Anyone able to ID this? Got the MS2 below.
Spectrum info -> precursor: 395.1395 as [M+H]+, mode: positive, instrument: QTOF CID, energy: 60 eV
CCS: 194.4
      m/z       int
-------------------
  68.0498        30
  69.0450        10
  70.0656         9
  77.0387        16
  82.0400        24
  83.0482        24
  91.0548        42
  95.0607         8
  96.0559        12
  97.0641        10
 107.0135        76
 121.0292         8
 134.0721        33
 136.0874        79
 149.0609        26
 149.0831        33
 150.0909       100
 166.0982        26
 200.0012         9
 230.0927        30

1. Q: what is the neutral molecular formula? C17H22N4O5S
2. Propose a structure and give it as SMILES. COCc1nc2n(n1)CCCC2NS(=O)(=O)c1ccc2c(c1)OCCCO2
